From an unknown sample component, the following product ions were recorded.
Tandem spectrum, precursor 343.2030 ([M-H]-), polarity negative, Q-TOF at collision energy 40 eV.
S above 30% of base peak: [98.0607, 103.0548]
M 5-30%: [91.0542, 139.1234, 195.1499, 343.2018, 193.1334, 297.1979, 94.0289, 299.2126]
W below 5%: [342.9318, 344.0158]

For [M-H]- the neutral molecule weighs 343.2030 + 1.0073 = 344.2103.
Elemental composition C20H28N2O3 (+0.8 ppm, RDBE 8), picked from 27 formulas within 10 ppm.
Given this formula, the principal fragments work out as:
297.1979 C19H25N2O-, loss of formic acid (or H2O + CO) (CH2O2)
195.1499 C11H19N2O-, loss of C9H8O2
193.1334 C11H17N2O-, loss of C9H10O2
139.1234 C8H15N2-, loss of C12H12O3
103.0548 C8H7-, loss of C12H20N2O3
98.0607 C5H8NO-, loss of C15H19NO2
91.0542 C7H7-, loss of C13H20N2O3
Fragment-to-structure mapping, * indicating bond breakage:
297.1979 *c1ccccc1CCN1CCC(CN2CCCCC2=O)CC1
195.1499 *N1CCC(CN2CCCCC2=O)CC1
193.1334 *N1CCC(CN2CCCCC2=O)CC1
103.0548 *CCc1ccccc1*
Hence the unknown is O=C(O)c1ccccc1CCN1CCC(CN2CCCCC2=O)CC1, corresponding to C20H28N2O3.
